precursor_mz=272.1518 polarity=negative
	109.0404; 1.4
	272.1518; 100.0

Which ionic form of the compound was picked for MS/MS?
[M-H]-
What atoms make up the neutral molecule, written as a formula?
C14H19N5O
Number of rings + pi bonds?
8
What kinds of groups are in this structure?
pyrimidine
Top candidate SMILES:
Cc1cc(=O)[nH]c(CNc2cc(CC(C)C)ncn2)n1
Instrument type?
Orbitrap ID-X
CE:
20% (normalized)
